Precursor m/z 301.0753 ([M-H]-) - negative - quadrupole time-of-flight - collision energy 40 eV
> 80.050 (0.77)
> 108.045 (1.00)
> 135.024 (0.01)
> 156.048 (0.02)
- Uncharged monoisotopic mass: 302.0822
- Formula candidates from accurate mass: C11H12F2N4O4 (-0.3 ppm), C16H15ClN2O2 (+1.2 ppm), C10H10N10S (+5.0 ppm), C9H11F5N4O2 (+7.8 ppm), C11H17F3O4S (+8.6 ppm); 55 CHNOPSFCl formulas within 10 ppm
- Molecular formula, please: C16H15ClN2O2
- Give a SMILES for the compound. Cn1ccc(C(=O)NC2CC2c2cccc(Cl)c2)cc1=O
